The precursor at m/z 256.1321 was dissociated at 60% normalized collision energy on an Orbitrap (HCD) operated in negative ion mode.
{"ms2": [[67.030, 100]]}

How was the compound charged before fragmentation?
[M-H]-
Which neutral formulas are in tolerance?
C14H18F3N (+0.9 ppm), C12H15N7 (+1.9 ppm), C9H16FN7O (-2.6 ppm), C8H20FN3O5 (+2.6 ppm), C11H19F4NO (-3.5 ppm)
Which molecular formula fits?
C12H15N7
Fragmentation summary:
67.030 C3H3N2-
Which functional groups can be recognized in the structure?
pyrazole, pyrimidine
Q: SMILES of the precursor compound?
Cc1nc(NCCn2cccn2)c2cnn(C)c2n1
